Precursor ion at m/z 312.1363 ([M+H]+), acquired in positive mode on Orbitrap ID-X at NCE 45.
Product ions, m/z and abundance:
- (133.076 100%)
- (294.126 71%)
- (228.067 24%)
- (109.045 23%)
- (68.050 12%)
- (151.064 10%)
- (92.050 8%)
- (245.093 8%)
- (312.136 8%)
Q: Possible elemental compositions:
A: C16H22ClNO3 (+0.7 ppm), C9H22ClN7OS (-1.6 ppm), C12H23FNO5P (-2.5 ppm), C14H18FN3O4 (+2.9 ppm), C11H23Cl2N5O (+3.4 ppm); 17 CHNOPSFCl formulas within 5 ppm
Q: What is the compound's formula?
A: C16H22ClNO3
Q: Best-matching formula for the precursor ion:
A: C16H23ClNO3+
Q: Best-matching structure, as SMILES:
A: COc1cc(NC(=O)CCC2CCCC2)c(OC)cc1Cl
